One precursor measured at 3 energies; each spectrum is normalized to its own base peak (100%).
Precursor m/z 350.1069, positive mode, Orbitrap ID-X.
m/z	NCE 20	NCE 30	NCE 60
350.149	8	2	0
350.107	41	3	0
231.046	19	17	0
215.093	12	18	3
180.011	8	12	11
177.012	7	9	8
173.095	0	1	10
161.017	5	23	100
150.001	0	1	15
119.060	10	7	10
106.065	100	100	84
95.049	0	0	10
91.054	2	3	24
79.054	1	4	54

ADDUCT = [M+H]+
FRAGMENTS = 215.093 C11H11N4O+, 106.065 C7H8N+, 91.054 C7H7+, 79.054 C6H7+
FORMULA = C18H15N5OS
SMILES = CC(=O)c1nnc(-c2nc3ccccc3s2)n1Nc1ccc(C)cc1
